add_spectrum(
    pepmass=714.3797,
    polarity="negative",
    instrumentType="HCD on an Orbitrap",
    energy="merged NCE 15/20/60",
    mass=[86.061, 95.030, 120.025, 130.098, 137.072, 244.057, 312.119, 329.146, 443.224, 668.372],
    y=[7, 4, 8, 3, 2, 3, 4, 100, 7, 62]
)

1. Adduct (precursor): [M+HCOO]-
2. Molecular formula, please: C35H49F2N7O4
3. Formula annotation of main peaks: 668.372 C35H48F2N7O4-, 120.025 C7H3FN-, 86.061 C4H8NO-
4. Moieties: amide, guanidine, benzene ring, aryl fluoride
5. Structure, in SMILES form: C(C)C(CC)(NC(=O)C(C)C)C(=O)NC(CCCN=C(N)N)C(=O)NC1(C(=O)NC(c2ccc(F)cc2)c2ccc(F)cc2)CCCC1
